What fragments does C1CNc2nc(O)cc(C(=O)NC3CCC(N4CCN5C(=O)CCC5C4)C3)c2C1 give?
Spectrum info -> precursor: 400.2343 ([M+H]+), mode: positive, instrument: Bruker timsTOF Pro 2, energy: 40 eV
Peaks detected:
strong (>30%): 149.0717 [C8H9N2O+] 177.0666 [C9H9N2O2+] 194.0931 [C9H12N3O2+] 207.1501 [C12H19N2O+] 260.1399 [C14H18N3O2+] 400.2355 [C21H30N5O3+]
medium (5-30%): 141.1032 [C7H13N2O+]
weak (<5%): 139.0875 [C7H11N2O+] 151.0873 [C8H11N2O+] 166.0618 [C7H8N3O2+] 224.1759 [C12H22N3O+]
